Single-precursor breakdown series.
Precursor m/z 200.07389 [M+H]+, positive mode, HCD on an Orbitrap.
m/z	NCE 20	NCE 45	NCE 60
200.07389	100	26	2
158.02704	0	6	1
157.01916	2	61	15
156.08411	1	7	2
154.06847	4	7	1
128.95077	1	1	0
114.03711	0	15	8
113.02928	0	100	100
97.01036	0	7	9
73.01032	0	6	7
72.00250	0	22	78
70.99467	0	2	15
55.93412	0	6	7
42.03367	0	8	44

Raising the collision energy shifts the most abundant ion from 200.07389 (C9H14NO2S+) to 113.02928 (C5H7NS+).
Question: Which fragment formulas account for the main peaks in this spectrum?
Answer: 157.01916 C6H7NO2S+, 114.03711 C5H8NS+, 113.02928 C5H7NS+
Question: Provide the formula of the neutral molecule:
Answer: C9H13NO2S
Question: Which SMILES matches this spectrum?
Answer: Cc1nc(CC(C)C)c(C(=O)O)s1
